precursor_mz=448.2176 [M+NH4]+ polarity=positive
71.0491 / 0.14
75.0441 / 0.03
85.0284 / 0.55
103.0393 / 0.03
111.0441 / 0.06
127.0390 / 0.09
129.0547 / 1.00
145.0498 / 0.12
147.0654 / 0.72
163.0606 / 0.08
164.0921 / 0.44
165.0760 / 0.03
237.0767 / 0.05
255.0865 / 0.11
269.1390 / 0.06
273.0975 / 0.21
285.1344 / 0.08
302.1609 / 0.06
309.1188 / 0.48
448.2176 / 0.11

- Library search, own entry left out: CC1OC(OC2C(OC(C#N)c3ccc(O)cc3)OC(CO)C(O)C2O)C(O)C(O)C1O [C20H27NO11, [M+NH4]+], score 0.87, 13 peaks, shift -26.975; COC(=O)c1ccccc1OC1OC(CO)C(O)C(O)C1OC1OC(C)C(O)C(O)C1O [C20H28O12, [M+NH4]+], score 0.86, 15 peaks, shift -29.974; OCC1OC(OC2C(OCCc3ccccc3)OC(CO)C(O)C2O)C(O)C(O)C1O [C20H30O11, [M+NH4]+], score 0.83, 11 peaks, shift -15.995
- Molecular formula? C20H30O10
- Neutral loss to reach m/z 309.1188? C8H13NO
- Compound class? Organooxygen compounds / Carbohydrates and carbohydrate conjugates
- Pathway/superclass/class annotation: Shikimates and Phenylpropanoids > Phenylethanoids (C6-C2) > Phenylethanoids
- Structure, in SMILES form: CC1OC(OCC2OC(OCCc3ccccc3)C(O)C(O)C2O)C(O)C(O)C1O
- What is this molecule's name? 2-Phenylethyl D-rutinoside
- Source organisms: Atractylodes lancea, Atractylodes japonica
- Which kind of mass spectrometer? Orbitrap ID-X
- CE: NCE 15
